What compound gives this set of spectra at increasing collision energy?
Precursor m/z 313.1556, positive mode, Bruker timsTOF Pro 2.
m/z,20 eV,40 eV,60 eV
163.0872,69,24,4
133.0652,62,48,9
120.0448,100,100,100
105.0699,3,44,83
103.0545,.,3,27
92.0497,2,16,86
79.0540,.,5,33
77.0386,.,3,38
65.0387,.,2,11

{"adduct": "[M+H]+", "fragments": "163.0872 C9H11N2O+, 133.0652 C9H9O+, 120.0448 C7H6NO+, 105.0699 C8H9+, 103.0545 C8H7+, 92.0497 C6H6N+, 79.0540 C6H7+, 77.0386 C6H5+", "formula": "C18H20N2O3", "smiles": "Cc1ccc(C)c(C(=O)Nc2ccc(C(=O)NCCO)cc2)c1"}
